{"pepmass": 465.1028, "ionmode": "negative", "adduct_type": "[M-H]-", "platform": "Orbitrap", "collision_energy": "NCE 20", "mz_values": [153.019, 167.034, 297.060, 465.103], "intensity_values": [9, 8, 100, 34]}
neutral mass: 466.1111
formula: C21H22O12
fragments: 297.060 C13H13O8-, 167.034 C8H7O4-, 153.019 C7H5O4-
class: Hydrolyzable tannins
groups: carboxylic acid; ester; phenol; alcohol; methoxy; glycoside; benzene ring
smiles: COc1cc(C(=O)O)ccc1OC1OC(COC(=O)c2ccc(O)c(O)c2)C(O)C(O)C1O
